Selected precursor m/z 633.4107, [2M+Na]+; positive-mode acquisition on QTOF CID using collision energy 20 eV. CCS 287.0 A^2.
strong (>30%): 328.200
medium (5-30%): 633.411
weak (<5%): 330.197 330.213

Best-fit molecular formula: C17H27N3O2. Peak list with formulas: 328.200 C17H27N3NaO2+.
